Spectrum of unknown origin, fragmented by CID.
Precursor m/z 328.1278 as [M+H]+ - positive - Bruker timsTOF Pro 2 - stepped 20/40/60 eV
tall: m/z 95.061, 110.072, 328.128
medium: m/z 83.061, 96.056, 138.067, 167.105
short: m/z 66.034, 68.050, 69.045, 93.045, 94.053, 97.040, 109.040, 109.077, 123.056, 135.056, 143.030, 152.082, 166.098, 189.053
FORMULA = C15H16F3N3O2
SMILES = FC(F)(F)c1ccccc1OC(C)C(=O)NCc1cnn(C)c1
